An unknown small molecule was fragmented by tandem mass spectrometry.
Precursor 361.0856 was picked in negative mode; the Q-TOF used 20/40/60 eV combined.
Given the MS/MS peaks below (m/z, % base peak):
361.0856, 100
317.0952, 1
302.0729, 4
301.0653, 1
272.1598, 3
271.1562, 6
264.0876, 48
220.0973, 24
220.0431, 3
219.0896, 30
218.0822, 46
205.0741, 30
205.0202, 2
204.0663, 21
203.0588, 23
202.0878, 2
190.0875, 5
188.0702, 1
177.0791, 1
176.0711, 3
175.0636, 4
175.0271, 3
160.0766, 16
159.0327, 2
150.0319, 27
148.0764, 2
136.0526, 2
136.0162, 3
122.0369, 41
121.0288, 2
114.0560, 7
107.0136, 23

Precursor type [M-H]-; M(neutral) = 361.0856 + 1.0073 = 362.0929 Da.
formula_candidates=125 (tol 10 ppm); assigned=C17H18N2O5S; error=-2.1 ppm; rdbe=10
The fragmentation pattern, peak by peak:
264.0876 C13H14NO5-, loss of C4H3NS
220.0973 C12H14NO3-, loss of C5H3NO2S
219.0896 C12H13NO3-, loss of C5H4NO2S
218.0822 C12H12NO3-, loss of C5H5NO2S
205.0741 C11H11NO3-, loss of C6H6NO2S
203.0588 C11H9NO3-, loss of C6H8NO2S
150.0319 C8H6O3-, loss of C9H11N2O2S
122.0369 C7H6O2-, loss of C10H11N2O3S
107.0136 C6H3O2-, loss of C11H14N2O3S
Substructure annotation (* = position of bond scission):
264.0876 *Oc1ccc(C(=O)N2CCCC2C(=O)O)cc1OC
220.0973 *Oc1ccc(C(=O)N2CCCC2*)cc1OC
219.0896 *Oc1ccc(C(=O)N2CCCC2*)cc1OC
150.0319 *Oc1ccc(C(*)=O)cc1OC
Our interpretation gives 1-{3-methoxy-4-[(1,3-thiazol-4-yl)methoxy]benzoyl}pyrrolidine-2-carboxylic acid (C17H18N2O5S): COc1cc(C(=O)N2CCCC2C(=O)O)ccc1OCc1cscn1
